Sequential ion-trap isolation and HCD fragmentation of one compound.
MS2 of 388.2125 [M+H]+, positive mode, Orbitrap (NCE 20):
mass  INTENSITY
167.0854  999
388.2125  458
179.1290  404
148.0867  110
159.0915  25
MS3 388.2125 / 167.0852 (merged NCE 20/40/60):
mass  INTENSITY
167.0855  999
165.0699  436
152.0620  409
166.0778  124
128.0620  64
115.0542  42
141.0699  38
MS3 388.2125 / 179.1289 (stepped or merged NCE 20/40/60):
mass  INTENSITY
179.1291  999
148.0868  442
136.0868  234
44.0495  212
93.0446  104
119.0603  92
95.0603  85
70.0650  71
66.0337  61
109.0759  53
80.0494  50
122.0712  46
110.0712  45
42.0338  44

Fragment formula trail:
C23H26N5O+, minus C10H15N5O gives C13H11+
C23H26N5O+, minus C14H11NO gives C9H15N4+
Which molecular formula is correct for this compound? C23H25N5O. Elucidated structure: Cc1ccc(N2CC(N(C)C(=O)NC(c3ccccc3)c3ccccc3)C2)nn1.
